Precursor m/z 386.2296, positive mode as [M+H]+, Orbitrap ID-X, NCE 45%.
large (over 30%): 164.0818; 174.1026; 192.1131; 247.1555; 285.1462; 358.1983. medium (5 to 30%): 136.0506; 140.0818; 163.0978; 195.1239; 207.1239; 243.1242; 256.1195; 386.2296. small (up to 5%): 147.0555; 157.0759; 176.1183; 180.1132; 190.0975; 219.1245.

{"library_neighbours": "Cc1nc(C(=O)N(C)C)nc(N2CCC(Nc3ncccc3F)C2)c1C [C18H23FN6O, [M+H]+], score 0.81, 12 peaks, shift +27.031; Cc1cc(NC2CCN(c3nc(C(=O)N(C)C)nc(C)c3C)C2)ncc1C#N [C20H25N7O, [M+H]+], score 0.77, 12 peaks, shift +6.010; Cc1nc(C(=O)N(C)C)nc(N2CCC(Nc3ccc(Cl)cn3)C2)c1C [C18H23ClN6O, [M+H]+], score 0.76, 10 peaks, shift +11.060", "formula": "C19H27N7O2", "precursor_ion": "C19H28N7O2+", "fragments": "358.1983 C17H24N7O2+, 285.1462 C14H17N6O+, 247.1555 C13H19N4O+, 192.1131 C10H14N3O+, 164.0818 C8H10N3O+", "smiles": "CCOc1ccnc(NC2CCN(c3nc(C(=O)N(C)C)nc(C)c3C)C2)n1"}
